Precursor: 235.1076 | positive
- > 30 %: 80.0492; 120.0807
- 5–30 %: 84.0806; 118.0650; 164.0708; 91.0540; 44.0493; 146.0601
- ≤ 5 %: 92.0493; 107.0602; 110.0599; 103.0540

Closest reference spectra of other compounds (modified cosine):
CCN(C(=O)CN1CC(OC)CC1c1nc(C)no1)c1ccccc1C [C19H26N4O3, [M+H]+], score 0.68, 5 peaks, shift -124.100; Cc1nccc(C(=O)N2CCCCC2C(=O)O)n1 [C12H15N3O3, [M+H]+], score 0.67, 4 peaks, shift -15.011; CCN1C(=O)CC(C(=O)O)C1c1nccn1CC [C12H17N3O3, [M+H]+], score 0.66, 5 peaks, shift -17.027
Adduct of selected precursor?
[M+H]+
Deduce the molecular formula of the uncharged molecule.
C12H14N2O3
SMILES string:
CCN1C(=O)CC(C(=O)O)C1c1cccnc1
Instrument:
Orbitrap ID-X
Which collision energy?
NCE 60
